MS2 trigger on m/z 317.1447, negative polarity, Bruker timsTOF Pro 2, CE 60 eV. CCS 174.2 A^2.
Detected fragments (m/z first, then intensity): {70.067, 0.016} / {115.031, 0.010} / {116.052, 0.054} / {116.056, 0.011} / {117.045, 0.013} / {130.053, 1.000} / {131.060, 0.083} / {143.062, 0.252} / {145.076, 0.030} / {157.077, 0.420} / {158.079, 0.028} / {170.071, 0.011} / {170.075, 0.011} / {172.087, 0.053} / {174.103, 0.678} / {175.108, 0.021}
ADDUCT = [M-H]-
FORMULA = C16H22N4OS
SMILES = O=C(NCCCc1nc2ccccc2[nH]1)N1CCCSCC1
